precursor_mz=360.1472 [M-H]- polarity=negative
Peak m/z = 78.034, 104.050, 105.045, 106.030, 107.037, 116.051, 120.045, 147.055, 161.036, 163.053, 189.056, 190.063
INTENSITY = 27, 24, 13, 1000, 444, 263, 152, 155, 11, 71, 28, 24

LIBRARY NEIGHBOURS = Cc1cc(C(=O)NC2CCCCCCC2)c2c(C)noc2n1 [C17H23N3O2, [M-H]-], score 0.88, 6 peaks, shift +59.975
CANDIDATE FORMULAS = C20H19N5O2 (+1.7 ppm), C20H27NOS2 (+3.0 ppm), C12H29ClN3O5P (+3.2 ppm), C11H26Cl2FN7O (-4.2 ppm); 65 CHNOPSFCl formulas within 10 ppm
FORMULA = C20H19N5O2
PRECURSOR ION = C20H18N5O2-
NAME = 3,6-dimethyl-N-[2-(1-phenyl-1H-pyrazol-3-yl)ethyl]-[1,2]oxazolo[5,4-b]pyridine-4-carboxamide
SMILES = c1c(C)nc2onc(C)c2c1C(=O)NCCc1ccn(-c2ccccc2)n1
INSTRUMENT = Bruker timsTOF Pro 2
COLLISION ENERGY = 40 eV
CCS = 196.4
